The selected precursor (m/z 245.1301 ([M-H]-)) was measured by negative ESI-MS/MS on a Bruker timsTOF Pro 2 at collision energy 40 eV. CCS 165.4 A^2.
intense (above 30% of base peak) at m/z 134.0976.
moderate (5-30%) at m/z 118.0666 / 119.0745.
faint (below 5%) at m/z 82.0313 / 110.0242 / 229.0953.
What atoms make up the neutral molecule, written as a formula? C14H18N2O2
Resolved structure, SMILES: CC(C)c1cccc(NC(=O)C2CCC(=O)N2)c1
